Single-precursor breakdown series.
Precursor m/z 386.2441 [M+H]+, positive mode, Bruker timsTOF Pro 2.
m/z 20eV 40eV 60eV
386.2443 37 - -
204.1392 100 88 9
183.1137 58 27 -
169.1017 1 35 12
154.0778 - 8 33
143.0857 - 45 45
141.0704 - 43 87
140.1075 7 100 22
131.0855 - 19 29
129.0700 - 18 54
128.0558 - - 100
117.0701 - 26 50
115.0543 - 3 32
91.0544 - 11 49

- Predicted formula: C22H31N3O3
- Assigned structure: CNC(=O)C1CCC(NC(=O)N2CC(c3ccccc3)C3COCCC32)CC1
